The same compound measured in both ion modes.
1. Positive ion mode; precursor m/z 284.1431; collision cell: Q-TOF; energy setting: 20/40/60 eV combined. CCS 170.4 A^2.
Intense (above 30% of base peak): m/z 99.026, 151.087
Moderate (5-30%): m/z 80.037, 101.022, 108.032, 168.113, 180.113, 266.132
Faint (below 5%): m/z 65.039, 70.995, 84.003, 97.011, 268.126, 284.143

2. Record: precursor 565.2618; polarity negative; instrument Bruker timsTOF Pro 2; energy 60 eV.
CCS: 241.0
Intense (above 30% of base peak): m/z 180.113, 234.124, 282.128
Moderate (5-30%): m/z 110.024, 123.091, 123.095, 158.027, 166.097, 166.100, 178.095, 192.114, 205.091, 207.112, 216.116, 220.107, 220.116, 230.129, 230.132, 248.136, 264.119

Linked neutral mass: 283.1358 from 284.1431 as [M+H]+; 283.1345 from 565.2618 as [2M-H]-
- Neutral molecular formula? C13H21N3O2S
- Label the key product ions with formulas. from the [2M-H]- precursor, 282.128 C13H20N3O2S-, 234.124 C12H16N3O2-, 192.114 C10H14N3O-, 180.113 C9H14N3O-, 123.091 C7H11N2-
- What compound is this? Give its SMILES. CC(C)Cc1cc(C(=O)NCC2(O)CCSC2)[nH]n1
